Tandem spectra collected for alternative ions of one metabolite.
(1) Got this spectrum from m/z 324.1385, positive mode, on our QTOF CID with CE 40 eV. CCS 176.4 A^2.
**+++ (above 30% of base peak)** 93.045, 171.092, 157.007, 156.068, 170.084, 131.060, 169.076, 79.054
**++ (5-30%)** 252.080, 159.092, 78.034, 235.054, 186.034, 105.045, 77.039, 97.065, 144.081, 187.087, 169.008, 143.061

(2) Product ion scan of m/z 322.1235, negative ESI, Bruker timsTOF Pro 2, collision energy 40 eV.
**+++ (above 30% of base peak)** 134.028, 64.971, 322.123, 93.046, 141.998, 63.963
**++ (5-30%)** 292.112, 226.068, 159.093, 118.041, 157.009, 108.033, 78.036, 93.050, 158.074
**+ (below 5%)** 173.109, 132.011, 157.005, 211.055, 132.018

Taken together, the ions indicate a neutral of 323.1312 from 324.1385 as [M+H]+, 323.1308 from 322.1235 as [M-H]-.
{"formula": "C15H21N3O3S", "fragments": "from the [M-H]- precursor, 141.998 C5H4NO2S-; 134.028 C4H8NO2S-; 93.046 C5H5N2-; 64.971 HO2S-; 63.963 O2S-", "smiles": "O=S(=O)(NCC1CC1)c1cccnc1N1CC2CC2(CO)C1"}
